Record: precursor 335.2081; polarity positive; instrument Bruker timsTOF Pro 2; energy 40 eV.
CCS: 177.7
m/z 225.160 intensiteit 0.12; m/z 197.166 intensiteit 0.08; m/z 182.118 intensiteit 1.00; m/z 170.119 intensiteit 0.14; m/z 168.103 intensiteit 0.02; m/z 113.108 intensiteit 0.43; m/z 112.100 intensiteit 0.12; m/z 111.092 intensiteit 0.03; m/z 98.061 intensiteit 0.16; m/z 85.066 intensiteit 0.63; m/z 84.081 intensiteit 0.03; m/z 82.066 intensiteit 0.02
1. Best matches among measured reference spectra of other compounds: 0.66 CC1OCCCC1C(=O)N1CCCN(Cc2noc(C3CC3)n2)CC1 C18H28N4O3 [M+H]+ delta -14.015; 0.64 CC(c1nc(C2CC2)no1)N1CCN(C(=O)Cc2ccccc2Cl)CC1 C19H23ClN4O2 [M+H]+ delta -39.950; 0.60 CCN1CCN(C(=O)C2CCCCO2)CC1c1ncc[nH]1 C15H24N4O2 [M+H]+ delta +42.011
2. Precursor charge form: [M+H]+
3. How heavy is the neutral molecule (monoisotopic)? 334.2005
4. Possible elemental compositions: C17H26N4O3 (+1.0 ppm), C15H31N2O4P (-4.0 ppm), C15H25F3N4O (+8.3 ppm), C12H24F2N8O (-9.8 ppm); 20 CHNOPSFCl formulas within 10 ppm
5. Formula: C17H26N4O3
6. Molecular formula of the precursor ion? C17H27N4O3+
7. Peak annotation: 182.118 C10H16NO2+, 113.108 C6H13N2+, 85.066 C5H9O+
8. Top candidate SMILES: CC1CCOC1C(=O)N1CCCN(Cc2noc(C3CC3)n2)CC1
